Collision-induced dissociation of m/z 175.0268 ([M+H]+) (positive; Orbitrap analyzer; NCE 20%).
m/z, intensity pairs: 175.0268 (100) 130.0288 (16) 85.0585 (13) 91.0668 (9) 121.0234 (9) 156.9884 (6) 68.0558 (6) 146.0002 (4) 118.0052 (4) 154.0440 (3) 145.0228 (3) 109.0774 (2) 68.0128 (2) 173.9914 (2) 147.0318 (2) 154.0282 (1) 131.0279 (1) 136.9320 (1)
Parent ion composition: C6H8ClN2O2+
Best-fit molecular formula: C6H7ClN2O2
Name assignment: 6-CHLORO-3,4-DIMETHOXYPYRIDAZINE
What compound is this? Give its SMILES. COc1cc(Cl)nnc1OC
